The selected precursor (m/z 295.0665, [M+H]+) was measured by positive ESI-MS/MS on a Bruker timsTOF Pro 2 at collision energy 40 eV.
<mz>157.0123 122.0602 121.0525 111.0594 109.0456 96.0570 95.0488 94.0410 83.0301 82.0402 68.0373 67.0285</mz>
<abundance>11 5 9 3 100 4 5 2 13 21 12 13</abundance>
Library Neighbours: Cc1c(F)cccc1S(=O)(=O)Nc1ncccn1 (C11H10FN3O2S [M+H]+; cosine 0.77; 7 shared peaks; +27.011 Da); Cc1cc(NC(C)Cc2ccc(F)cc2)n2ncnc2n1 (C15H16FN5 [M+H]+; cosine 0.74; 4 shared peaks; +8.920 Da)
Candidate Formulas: C11H18O5S2 (-1.2 ppm), C12H11FN4O2S (+1.9 ppm), C10H18Cl2F2O3 (-3.0 ppm), C14H9F3N2O2 (-8.1 ppm); 57 CHNOPSFCl formulas within 10 ppm
Formula: C12H11FN4O2S
Rdbe: 9
Smiles: n1(CC#N)cc(NS(=O)(=O)c2cc(C)cc(F)c2)cn1
Name: N-[1-(cyanomethyl)-1H-pyrazol-4-yl]-3-fluoro-5-methylbenzene-1-sulfonamide
